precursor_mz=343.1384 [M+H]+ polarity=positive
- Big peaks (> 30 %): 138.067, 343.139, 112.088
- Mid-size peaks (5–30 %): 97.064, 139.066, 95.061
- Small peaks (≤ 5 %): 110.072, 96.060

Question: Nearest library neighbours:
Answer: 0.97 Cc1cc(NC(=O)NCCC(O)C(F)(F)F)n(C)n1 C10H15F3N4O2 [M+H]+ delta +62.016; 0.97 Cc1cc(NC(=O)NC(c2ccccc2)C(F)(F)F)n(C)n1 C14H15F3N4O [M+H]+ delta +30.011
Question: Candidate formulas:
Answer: C15H17F3N4O2 (+2.2 ppm), C11H24Cl2N6O2 (-7.8 ppm), C21H15FN4 (+8.9 ppm); 68 CHNOPSFCl formulas within 10 ppm
Question: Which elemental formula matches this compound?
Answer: C15H17F3N4O2
Question: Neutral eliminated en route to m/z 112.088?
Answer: C10H8F3NO2
Question: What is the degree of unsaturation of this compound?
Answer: 8
Question: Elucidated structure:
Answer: Fc1cc(C(NC(=O)Nc2cc(C)nn2C)C(F)F)ccc1OC
Question: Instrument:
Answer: Bruker timsTOF Pro 2
Question: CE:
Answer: 20/40/60 eV combined
Question: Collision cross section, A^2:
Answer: 181.9
